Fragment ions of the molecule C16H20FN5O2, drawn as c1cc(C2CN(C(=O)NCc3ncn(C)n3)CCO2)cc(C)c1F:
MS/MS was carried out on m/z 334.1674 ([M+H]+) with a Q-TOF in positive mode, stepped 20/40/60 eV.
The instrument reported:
> 30 %: 196.114 / 139.062 / 96.056. 5–30 %: 334.168 / 222.093 / 178.103 / 151.080 / 149.069 / 146.053 / 123.061 / 69.046. ≤ 5 %: 160.056 / 152.087 / 150.072 / 137.077 / 135.056.
CCS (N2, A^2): 182.2
